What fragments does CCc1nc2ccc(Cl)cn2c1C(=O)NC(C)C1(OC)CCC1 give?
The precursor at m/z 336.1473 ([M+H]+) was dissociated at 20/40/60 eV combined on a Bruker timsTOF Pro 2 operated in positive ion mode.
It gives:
TALL, over 30% | 179.0381 [C9H8ClN2+] 336.1487 [C17H23ClN3O2+]
MEDIUM, 5 to 30% | 111.9958 166.0302 181.0531 [C9H10ClN2+] 207.0329 [C10H8ClN2O+] 224.0595 [C10H11ClN3O+] 276.0908 [C14H15ClN3O+] 304.1221 [C16H19ClN3O+]
SHORT, up to 5% | 308.1166 [C15H19ClN3O2+]
